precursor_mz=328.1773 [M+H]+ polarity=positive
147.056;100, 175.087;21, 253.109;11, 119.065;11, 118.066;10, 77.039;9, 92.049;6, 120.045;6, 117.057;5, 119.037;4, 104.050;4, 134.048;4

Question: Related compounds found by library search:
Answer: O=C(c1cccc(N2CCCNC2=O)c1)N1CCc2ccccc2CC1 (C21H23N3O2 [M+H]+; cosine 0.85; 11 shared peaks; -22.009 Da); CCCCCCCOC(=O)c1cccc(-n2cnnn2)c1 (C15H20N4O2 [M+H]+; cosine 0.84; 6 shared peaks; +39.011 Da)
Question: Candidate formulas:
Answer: C17H21N5O2 (+1.5 ppm), C17H29NOS2 (+3.0 ppm), C12H21F4N5O (+5.5 ppm), C12H19F2N9 (-9.6 ppm), C17H26FNO2S (+9.8 ppm); 30 CHNOPSFCl formulas within 10 ppm
Question: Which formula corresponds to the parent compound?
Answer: C17H21N5O2
Question: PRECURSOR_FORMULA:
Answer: C17H22N5O2+
Question: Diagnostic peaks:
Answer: 77.039 = phenyl
Question: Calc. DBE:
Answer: 10
Question: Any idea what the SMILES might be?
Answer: CCCc1cc(NC(=O)c2cccc(N3CCCNC3=O)c2)n[nH]1
Question: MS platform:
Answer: Bruker timsTOF Pro 2
Question: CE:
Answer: 60 eV
Question: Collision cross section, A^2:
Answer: 180.3
